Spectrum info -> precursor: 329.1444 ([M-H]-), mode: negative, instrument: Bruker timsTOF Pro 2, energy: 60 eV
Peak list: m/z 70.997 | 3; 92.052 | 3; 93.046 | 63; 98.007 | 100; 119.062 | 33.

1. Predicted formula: C17H22N4OS
2. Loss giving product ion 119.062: C10H14N2OS
3. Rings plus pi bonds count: 9
4. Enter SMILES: Cc1csc(C2(NC(=O)C3CCc4[nH]cnc4C3)CCCC2)n1
